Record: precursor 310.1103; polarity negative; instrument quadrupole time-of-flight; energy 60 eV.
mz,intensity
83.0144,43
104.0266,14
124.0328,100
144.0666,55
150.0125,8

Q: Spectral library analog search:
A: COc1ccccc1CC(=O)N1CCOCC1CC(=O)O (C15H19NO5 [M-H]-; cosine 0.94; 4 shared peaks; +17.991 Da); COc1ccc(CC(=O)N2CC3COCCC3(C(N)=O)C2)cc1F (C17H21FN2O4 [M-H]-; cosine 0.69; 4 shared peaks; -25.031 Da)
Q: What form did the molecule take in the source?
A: [M-H]-
Q: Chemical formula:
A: C15H18FNO5
Q: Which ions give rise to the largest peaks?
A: 150.0125 C8H3FO2-; 144.0666 C6H10NO3-; 124.0328 C7H5FO-; 104.0266 C7H4O-; 83.0144 C4H3O2-
Q: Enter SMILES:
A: c1(CC(=O)N2CCOCC2CC(=O)O)cc(F)ccc1OC
